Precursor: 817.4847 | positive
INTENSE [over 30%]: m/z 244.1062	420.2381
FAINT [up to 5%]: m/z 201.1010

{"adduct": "[2M+Na]+", "formula": "C22H31N5O2", "fragments": "420.2381 C22H31N5NaO2+, 244.1062 C11H15N3NaO2+, 201.1010 C10H14N2NaO+", "smiles": "COCCn1cc2c(n1)C(NC(=O)N1Cc3ccccc3N(C)CC1C)CCC2", "instrument": "Bruker timsTOF Pro 2", "collision_energy": "60 eV", "ccs": "274.1"}
